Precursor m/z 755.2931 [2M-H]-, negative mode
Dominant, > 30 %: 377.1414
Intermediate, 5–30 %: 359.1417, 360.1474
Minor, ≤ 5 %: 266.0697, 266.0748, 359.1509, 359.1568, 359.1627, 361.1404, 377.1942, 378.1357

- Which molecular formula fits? C21H19FN4O2
- Key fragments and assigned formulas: 377.1414 C21H18FN4O2-
- What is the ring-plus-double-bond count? 14
- Which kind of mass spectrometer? Bruker timsTOF Pro 2
- Energy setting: stepped 20/40/60 eV
- CCS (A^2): 275.1
